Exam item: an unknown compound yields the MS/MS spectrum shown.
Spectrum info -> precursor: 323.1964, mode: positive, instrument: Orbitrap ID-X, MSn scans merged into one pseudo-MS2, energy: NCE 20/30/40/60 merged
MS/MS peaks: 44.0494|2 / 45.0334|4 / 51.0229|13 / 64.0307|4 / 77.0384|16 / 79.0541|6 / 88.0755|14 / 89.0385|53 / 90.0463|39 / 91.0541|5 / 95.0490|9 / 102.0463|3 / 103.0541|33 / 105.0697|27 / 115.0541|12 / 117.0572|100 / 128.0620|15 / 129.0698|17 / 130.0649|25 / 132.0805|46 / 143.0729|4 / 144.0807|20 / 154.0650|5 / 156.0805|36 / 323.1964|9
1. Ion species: [M+H]+
2. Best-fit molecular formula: C17H26N2O4
3. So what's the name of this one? 1-[(2-HYDROXY-3-METHOXYPROPYL)(2-HYDROXYETHYL)AMINO]-3-(1H-INDOL-1-YL)PROPAN-2-OL
4. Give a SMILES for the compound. C(O)CN(CC(O)COC)CC(O)Cn1ccc2ccccc21
